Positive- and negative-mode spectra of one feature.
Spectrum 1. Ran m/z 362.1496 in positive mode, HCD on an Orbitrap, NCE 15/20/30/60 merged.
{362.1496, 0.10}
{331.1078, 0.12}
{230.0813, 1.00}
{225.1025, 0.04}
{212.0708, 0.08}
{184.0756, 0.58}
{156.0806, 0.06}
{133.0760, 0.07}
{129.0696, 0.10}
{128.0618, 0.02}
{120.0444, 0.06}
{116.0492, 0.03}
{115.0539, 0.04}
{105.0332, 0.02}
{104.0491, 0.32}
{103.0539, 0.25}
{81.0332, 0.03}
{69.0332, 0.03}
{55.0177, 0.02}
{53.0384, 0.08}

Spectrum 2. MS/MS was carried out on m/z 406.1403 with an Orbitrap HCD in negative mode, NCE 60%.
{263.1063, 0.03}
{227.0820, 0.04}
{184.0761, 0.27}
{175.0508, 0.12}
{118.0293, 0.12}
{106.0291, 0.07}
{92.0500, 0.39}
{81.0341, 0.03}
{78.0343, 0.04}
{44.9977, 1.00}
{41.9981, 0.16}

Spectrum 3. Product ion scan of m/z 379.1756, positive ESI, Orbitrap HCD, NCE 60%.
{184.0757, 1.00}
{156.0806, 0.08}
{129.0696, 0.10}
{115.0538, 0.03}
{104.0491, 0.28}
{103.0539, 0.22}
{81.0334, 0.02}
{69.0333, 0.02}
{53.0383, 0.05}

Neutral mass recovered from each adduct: 361.1423 from 362.1496 as [M+H]+; 361.1421 from 406.1403 as [M+HCOO]-; 361.1418 from 379.1756 as [M+NH4]+.
1. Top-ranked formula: C21H19N3O3
2. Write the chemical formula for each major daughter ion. from the [M+H]+ precursor, 331.1078 C20H15N2O3+; 212.0708 C13H10NO2+; 184.0756 C12H10NO+; 133.0760 C8H9N2+; 104.0491 C7H6N+
3. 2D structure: CNC(=O)c1cccc(NC(=O)c2nc(-c3ccccc3)oc2C2CC2)c1
